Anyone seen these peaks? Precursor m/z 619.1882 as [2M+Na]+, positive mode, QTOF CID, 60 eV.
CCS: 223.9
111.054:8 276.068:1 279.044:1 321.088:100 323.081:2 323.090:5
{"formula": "C13H18N2O4S", "fragments": "321.088 C13H18N2NaO4S+; 111.054 C3H8N2NaO+", "rdbe": "6", "smiles": "CCCS(=O)(=O)c1ccccc1C(=O)NC(C)C(N)=O"}
